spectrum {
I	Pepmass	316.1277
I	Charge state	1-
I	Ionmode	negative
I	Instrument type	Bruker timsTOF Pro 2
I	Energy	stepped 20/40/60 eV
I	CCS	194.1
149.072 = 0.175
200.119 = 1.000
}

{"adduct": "[M-H]-", "formula": "C14H18F3N3O2", "fragments": "200.119 C12H14N3-, 149.072 C8H9N2O-", "groups": "amide; tertiary amine; pyridine; piperidine; trifluoromethyl", "smiles": "O=C(NCc1ccc(O)nc1)C1CCCN(CC(F)(F)F)C1"}
